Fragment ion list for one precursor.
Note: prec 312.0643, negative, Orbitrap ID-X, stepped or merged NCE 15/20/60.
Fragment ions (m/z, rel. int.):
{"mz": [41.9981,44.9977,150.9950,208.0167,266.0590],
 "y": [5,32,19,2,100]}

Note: [M+HCOO]- assumed; M = 312.0643 - 44.9982 = 267.0661 Da.
Formula: C13H14ClNO3, -0.5 ppm, RDBE 7 (one of 15 candidates at 5 ppm).
Breaking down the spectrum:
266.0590 C13H13ClNO3-, loss of formic acid from the adduct (CH2O2)
150.9950 C8H4ClO-, loss of C6H11NO4
41.9981 CNO-, loss of C13H15ClO4; cyanate
Each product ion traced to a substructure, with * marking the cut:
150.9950 *c1ccc(Cl)c2occc12
Best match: CC(C)(O)CNC(=O)c1ccc(Cl)c2occc12 [C13H14ClNO3]
